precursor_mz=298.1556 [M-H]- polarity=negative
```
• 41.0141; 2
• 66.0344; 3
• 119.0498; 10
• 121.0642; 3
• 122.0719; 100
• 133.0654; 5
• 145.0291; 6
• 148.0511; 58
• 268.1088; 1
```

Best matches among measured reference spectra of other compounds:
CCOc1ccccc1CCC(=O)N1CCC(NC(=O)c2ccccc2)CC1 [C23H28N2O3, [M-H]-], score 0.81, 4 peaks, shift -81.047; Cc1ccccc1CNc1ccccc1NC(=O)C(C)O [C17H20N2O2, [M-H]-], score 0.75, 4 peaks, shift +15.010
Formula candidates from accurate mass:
C17H21N3O2 (-1.7 ppm), C10H18FN9O (+3.5 ppm), C11H27Cl2N5 (-4.9 ppm); 11 CHNOPSFCl formulas within 5 ppm
Which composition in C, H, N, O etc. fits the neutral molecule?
C17H21N3O2
Major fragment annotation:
148.0511 C7H6N3O-; 133.0654 C9H9O-; 122.0719 C6H8N3-; 119.0498 C8H7O-; 66.0344 C4H4N-
Which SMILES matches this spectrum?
COc1ccc(CC(C)C(=O)Nc2cc(C3CC3)[nH]n2)cc1
Instrument:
Orbitrap ID-X
Energy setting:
NCE 60
